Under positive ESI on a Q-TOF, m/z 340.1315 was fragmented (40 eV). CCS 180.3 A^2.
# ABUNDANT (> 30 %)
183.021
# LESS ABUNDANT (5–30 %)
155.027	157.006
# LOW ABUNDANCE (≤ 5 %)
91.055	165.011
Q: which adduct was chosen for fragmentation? [M+H]+. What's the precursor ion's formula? C17H23ClNO4+. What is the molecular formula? C17H22ClNO4. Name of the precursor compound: 1-[(8-chloro-2,3-dihydro-1,4-benzodioxin-6-yl)methyl]-2,6-dimethylpiperidine-4-carboxylic acid. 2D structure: c1(CN2C(C)CC(C(=O)O)CC2C)cc(Cl)c2c(c1)OCCO2.
